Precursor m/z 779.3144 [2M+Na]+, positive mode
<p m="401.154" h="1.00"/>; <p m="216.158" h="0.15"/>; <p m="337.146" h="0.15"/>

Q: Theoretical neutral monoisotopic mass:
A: 378.1613
Q: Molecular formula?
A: C19H26N2O4S
Q: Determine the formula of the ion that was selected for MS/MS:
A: C38H52N4NaO8S2+
Q: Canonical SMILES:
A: C1CC(S(C)(=O)=O)CCC1NC(=O)N1CC=C(c2ccc(O)cc2)CC1
Q: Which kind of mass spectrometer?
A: Bruker timsTOF Pro 2
Q: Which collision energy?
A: 60 eV
Q: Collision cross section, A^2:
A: 276.4
